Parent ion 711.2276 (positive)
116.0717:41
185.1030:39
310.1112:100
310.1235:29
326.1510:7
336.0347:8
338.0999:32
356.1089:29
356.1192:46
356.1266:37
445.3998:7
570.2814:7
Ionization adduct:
[2M+H]+
Neutral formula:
C16H21NO6S
Can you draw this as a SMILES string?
CS(=O)(=O)c1ccc(OCCCC(=O)N2CCCC2C(=O)O)cc1
Instrument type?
Bruker timsTOF Pro 2
Which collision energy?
20/40/60 eV combined
CCS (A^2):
229.3
